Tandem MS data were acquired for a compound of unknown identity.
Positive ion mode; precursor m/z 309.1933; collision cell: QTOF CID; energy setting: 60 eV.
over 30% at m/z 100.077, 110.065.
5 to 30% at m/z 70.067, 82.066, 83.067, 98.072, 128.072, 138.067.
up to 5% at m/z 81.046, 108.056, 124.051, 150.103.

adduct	[M+H]+
formula	C15H24N4O3
smiles	Cc1cc(NC(=O)CN2CCCC2C(=O)O)n(C(C)(C)C)n1
